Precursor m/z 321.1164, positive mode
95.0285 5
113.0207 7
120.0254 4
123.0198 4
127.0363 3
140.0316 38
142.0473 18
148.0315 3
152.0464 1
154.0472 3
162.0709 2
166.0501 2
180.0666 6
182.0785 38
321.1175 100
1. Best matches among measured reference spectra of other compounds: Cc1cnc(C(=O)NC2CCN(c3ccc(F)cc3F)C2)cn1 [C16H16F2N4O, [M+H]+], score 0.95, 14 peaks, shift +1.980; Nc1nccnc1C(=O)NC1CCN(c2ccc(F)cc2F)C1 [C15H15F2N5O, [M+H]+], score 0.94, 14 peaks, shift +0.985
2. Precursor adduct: [M+H]+
3. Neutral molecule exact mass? 320.1085
4. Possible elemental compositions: C15H14F2N4O2 (+2.0 ppm), C10H14F6N4O (+6.1 ppm), C10H20F3N2O4P (-6.7 ppm), C10H17FN6O3S (+7.6 ppm); 61 CHNOPSFCl formulas within 10 ppm
5. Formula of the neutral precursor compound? C15H14F2N4O2
6. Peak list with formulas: 182.0785 C10H10F2N+; 142.0473 C7H6F2N+; 140.0316 C7H4F2N+; 113.0207 C6H3F2+; 95.0285 C6H4F+
7. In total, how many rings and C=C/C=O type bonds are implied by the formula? 10
8. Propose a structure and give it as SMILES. O=C(NC1CCN(c2ccc(F)cc2F)C1)c1ccc(=O)[nH]n1
9. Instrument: Bruker timsTOF Pro 2
10. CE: 20/40/60 eV combined
11. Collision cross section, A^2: 172.0
